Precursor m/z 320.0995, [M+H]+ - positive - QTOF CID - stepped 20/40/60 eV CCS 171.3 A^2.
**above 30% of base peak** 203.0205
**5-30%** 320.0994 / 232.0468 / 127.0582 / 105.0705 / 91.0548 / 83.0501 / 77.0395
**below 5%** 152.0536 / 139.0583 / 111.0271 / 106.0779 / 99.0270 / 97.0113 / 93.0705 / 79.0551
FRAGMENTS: 232.0468 C9H14NO2S2+, 203.0205 C8H11O2S2+, 127.0582 C7H11S+
NEUTRAL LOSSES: C4H8O2 (C4H8O2) to 232.0468
FORMULA: C13H21NO4S2
RDBE: 4
SMILES: CC(C)(C)c1ccc(S(=O)(=O)NCC2(CO)COC2)s1
